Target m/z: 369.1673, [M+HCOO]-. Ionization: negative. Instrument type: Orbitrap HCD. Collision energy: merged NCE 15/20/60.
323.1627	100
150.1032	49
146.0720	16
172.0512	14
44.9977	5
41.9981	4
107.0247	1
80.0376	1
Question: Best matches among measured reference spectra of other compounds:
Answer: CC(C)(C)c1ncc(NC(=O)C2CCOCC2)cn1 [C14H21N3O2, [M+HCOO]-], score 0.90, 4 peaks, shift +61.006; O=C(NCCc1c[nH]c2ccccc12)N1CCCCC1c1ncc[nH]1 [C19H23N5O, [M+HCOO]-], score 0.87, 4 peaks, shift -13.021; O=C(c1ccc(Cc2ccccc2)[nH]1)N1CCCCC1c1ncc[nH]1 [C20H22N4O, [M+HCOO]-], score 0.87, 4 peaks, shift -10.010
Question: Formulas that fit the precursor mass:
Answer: C16H24N2O5 (+1.8 ppm), C17H20N6O (-2.4 ppm), C14H26F2N2O2S (+2.4 ppm), C15H29ClO5 (-3.9 ppm); 19 CHNOPSFCl formulas within 5 ppm
Question: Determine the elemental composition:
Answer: C17H20N6O
Question: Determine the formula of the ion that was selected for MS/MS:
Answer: C18H21N6O3-
Question: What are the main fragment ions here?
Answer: 323.1627 C17H19N6O-; 172.0512 C9H6N3O-; 150.1032 C8H12N3-; 146.0720 C8H8N3-; 41.9981 CNO-
Question: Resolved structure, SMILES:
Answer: Cc1cc(NC(=O)N2CCCC(c3cn[nH]c3)C2)cn2ccnc12
